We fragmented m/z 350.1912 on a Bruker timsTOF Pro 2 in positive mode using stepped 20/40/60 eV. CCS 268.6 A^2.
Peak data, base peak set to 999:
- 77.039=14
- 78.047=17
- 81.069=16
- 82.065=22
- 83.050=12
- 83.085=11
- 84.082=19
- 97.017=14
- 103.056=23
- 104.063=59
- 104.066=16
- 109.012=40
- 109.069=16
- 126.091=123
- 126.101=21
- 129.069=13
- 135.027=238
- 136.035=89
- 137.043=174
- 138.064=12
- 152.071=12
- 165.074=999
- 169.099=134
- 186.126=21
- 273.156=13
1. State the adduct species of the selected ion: [M+H]+
2. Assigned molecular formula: C18H27N3O2S
3. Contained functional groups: amide, urea, thioether, benzene ring, piperidine
4. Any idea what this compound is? 4-(carbamoylmethyl)-N-{1-[4-(ethylsulfanyl)phenyl]ethyl}piperidine-1-carboxamide
5. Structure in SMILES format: C1(CC(N)=O)CCN(C(=O)NC(C)c2ccc(SCC)cc2)CC1
